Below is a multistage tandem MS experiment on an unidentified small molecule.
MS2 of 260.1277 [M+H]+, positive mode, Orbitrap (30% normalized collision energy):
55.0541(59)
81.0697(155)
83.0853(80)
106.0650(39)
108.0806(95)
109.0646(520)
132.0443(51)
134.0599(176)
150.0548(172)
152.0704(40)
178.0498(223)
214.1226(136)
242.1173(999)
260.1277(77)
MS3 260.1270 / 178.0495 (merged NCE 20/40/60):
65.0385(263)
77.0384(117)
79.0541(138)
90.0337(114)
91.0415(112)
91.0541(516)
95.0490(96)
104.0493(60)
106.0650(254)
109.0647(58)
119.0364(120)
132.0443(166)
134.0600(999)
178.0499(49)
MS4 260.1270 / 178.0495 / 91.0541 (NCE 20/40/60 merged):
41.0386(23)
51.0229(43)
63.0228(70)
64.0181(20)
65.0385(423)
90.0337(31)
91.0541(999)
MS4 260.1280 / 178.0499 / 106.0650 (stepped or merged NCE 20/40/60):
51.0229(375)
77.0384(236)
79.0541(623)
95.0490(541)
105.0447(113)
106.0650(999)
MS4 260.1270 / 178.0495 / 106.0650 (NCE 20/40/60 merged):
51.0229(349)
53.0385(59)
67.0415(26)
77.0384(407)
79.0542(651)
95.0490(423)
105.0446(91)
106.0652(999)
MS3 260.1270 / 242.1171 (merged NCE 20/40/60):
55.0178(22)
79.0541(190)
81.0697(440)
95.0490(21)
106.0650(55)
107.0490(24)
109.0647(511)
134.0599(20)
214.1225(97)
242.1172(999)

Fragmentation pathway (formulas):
C15H18NO3+, minus C6H10 gives C9H8NO3+, minus C2HNO3 gives C7H7+
C15H18NO3+, minus C6H10 gives C9H8NO3+, minus C2O3 gives C7H8N+
C15H18NO3+, minus C6H10 gives C9H8NO3+, minus C2O3 gives C7H8N+
C15H18NO3+, minus H2O gives C15H16NO2+
Question: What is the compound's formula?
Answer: C15H17NO3
Question: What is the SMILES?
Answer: Cc1ccc(NC(=O)C2C3CCCC32)cc1C(=O)O
